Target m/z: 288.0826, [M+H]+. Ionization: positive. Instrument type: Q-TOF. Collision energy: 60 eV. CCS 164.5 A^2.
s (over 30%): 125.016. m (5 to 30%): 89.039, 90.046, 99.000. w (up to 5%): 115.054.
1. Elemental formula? C13H18ClNO2S
2. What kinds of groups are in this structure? secondary amine; benzene ring; aryl chloride
3. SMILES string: CC(Cc1ccc(Cl)cc1)NC1CCS(=O)(=O)C1
